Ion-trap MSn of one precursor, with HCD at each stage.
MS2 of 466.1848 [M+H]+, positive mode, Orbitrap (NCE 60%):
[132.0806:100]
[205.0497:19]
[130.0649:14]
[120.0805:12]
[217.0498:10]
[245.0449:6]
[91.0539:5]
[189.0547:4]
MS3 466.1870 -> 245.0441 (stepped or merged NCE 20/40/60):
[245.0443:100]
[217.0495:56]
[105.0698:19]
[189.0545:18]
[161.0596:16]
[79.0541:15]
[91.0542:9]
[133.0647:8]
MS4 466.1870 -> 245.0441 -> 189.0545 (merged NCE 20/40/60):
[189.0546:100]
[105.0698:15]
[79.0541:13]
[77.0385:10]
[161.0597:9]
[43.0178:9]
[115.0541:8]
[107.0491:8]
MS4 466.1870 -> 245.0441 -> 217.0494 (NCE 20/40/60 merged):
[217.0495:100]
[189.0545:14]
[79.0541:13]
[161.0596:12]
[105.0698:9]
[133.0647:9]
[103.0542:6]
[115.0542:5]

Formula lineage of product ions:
C26H28NO7+ -(C13H19NO2)-> C13H9O5+ -(C2O2)-> C11H9O3+
C26H28NO7+ -(C13H19NO2)-> C13H9O5+ -(CO)-> C12H9O4+
FORMULA	C26H27NO7
CLASS	Organic acids and derivatives / Carboxylic acids and derivatives
SMILES	Cc1cc(=O)oc2c3c(cc(OCC(=O)NC(Cc4ccccc4)C(=O)O)c12)OC(C)(C)CC3
